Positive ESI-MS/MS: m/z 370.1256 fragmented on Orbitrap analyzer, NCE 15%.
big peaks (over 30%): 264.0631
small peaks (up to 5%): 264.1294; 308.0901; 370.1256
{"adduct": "[M+H]+", "neutral_mass": "369.1188", "formula": "C18H18F3NO4", "smiles": "O=C(OCCOCCO)c1ccccc1Nc1cccc(C(F)(F)F)c1", "name": "Etofenamate"}
